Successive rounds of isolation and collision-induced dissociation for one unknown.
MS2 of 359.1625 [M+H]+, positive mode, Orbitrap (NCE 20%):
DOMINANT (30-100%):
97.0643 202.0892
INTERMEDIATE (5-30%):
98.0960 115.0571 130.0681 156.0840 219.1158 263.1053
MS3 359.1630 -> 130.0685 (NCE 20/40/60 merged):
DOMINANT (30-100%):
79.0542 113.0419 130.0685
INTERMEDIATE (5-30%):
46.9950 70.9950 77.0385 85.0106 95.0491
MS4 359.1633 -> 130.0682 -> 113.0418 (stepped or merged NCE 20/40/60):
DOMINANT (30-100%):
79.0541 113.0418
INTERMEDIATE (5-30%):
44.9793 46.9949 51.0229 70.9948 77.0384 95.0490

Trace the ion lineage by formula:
C16H27N2O5S+ -(C10H15NO5)-> C6H12NS+ -(H3N)-> C6H9S+
Predicted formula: C16H26N2O5S. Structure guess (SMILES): CC1(C)CC1C(=O)NC(=CCCCCSCC(N)C(=O)O)C(=O)O. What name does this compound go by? Cilastatin.
